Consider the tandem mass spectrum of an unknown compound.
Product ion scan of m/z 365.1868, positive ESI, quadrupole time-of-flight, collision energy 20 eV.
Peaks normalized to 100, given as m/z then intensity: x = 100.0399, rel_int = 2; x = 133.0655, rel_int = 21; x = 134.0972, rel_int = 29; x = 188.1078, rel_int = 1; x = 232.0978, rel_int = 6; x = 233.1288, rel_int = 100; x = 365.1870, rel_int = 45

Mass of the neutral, [M+H]+ basis: 365.1868 - 1.0073 = 364.1795 Da
A 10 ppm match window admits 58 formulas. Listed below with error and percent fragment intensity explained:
C15H24N8OS +0.4 ppm, 100%
C19H25FN2O4 -0.9 ppm, 100%
C22H24N2O3 +2.3 ppm, 100%
C12H22F2N8O3 +3.4 ppm, 100%
C17H25ClN6O +4.6 ppm, 100%
Equal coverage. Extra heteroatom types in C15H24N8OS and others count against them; C22H24N2O3 stands (+2.3 ppm, RDBE 12).
Fragment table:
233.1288 C13H17N2O2+, loss of C9H8O
232.0978 C13H14NO3+, loss of C9H11N
134.0972 C9H12N+, loss of C13H13NO3
133.0655 C9H9O+, loss of C13H16N2O2
Final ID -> Cc1cccc(N2CC(C(=O)NC3c4ccccc4CC3O)CC2=O)c1C | C22H24N2O3
